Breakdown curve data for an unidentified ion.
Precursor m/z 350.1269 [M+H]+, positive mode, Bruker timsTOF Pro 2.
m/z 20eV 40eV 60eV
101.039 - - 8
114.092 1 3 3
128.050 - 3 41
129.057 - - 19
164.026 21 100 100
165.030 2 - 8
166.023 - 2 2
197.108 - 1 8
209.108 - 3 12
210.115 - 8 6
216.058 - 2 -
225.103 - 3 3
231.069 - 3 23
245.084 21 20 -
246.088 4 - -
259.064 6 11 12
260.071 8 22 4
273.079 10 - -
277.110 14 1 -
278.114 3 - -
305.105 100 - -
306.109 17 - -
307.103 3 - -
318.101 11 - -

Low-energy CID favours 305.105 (C16H18ClN2O2+), whereas high-energy CID favours 164.026 (C9H7ClN+).
- Assign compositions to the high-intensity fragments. 318.101 C16H17ClN3O2+, 305.105 C16H18ClN2O2+, 277.110 C15H18ClN2O+, 259.064 C14H12ClN2O+, 245.084 C14H14ClN2+, 231.069 C13H12ClN2+, 164.026 C9H7ClN+, 128.050 C9H6N+
- Assigned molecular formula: C17H20ClN3O3
- Connectivity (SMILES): n1(CC(=O)N2CCCC2(COC)C(N)=O)ccc2ccc(Cl)cc21
